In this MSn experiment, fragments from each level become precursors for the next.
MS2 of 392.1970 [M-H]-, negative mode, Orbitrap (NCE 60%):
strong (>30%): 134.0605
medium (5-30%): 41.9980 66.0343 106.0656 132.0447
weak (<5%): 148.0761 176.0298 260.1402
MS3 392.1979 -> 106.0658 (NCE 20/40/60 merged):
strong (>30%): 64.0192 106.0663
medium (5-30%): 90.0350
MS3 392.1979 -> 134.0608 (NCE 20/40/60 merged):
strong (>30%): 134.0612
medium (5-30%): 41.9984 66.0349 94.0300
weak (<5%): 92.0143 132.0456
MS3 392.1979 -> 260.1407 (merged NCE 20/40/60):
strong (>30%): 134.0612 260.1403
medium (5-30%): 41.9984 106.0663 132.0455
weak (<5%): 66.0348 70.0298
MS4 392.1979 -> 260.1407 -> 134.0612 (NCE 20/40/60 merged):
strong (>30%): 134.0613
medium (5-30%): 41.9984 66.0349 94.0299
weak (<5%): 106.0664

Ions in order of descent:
C23H26N3O3- -(C16H18N2O3)-> C7H8N-
C23H26N3O3- -(C15H18N2O2)-> C8H8NO-
C23H26N3O3- -(C9H8O)-> C14H18N3O2- -(C6H10N2O)-> C8H8NO-
Elemental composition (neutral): C23H27N3O3
Top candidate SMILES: O=C(NC1CCN(C(=O)CCc2ccccc2)CC1)c1cc(C2CC2)[nH]c(=O)c1
